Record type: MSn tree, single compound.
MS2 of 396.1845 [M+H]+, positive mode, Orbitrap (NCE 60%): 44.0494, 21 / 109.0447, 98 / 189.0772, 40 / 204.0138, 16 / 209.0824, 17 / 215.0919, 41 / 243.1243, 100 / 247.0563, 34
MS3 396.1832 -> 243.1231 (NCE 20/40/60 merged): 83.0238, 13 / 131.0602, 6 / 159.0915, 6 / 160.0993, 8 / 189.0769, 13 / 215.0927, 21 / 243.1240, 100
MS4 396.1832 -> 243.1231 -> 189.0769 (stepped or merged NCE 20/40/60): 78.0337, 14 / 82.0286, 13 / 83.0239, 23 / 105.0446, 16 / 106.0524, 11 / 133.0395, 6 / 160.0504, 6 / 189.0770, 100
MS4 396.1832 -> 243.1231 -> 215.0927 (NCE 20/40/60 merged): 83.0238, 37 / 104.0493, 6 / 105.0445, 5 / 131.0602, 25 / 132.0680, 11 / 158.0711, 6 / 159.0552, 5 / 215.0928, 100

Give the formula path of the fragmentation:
C21H23FN5O2+ -(C8H8FNO)-> C13H15N4O+ -(C4H6)-> C9H9N4O+
C21H23FN5O2+ -(C8H8FNO)-> C13H15N4O+ -(C2H4)-> C11H11N4O+
Which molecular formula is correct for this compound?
C21H22FN5O2
Putative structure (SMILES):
Cc1noc(-c2ccc(N3CCCC(C(=O)NCc4ccc(F)cc4)C3)nc2)n1
